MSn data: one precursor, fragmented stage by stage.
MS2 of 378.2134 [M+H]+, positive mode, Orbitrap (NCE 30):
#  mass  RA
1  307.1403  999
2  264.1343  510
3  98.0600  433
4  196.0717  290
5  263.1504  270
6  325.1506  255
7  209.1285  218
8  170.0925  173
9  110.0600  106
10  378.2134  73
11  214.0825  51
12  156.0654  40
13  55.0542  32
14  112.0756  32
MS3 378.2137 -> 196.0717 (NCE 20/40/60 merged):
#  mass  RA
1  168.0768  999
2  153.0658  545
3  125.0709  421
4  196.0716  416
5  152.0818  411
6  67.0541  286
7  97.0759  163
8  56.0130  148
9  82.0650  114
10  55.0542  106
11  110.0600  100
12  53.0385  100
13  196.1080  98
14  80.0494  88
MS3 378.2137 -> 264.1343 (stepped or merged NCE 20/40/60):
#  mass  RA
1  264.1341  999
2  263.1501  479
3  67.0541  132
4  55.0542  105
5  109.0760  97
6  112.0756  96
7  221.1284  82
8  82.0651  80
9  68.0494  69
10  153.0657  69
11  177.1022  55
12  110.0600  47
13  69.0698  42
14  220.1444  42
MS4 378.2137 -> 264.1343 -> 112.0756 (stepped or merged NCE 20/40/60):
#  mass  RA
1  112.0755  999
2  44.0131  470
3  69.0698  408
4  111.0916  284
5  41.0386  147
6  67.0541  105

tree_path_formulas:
C18H28N5O4+ -(C10H18N2O)-> C8H10N3O3+
C18H28N5O4+ -(C5H10N2O)-> C13H18N3O3+ -(C7H8N2O2)-> C6H10NO+
Write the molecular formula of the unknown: C18H27N5O4
Propose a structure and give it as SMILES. O=C(C1CCN(C(=O)N2CCCC2)CC1)N1CCC(c2n[nH]c(=O)o2)CC1
